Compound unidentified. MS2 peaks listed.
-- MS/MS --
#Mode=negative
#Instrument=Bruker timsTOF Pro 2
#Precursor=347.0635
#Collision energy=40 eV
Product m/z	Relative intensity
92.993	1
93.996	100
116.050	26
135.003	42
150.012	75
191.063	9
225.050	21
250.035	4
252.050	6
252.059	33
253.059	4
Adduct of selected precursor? [M-H]-. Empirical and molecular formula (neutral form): C15H16N4O2S2. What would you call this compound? N-methyl-1-{2-[({thieno[3,2-d]pyrimidin-4-yl}amino)methyl]phenyl}methanesulfonamide. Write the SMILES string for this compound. CNS(=O)(=O)Cc1ccccc1CNc1ncnc2ccsc12.
